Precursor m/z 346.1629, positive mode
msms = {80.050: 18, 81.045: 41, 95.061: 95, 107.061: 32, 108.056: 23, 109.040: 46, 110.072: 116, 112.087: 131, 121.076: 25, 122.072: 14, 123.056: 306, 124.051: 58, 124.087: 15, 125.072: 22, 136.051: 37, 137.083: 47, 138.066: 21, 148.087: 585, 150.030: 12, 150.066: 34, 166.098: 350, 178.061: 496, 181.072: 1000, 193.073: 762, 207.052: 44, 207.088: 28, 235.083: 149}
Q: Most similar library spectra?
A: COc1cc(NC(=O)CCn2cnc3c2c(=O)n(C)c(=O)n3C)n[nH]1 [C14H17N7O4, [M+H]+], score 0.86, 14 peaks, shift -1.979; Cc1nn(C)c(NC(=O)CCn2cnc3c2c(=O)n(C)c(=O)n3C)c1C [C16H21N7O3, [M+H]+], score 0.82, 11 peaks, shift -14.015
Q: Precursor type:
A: [M+H]+
Q: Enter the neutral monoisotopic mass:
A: 345.1549
Q: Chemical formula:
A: C15H19N7O3
Q: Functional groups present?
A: amide, imidazole, pyrazole, pyrimidine
Q: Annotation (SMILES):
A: Cc1nn(C)cc1NC(=O)CCn1cnc2c1c(=O)n(C)c(=O)n2C
Q: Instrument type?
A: Bruker timsTOF Pro 2
Q: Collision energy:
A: 40 eV
Q: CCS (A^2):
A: 184.3
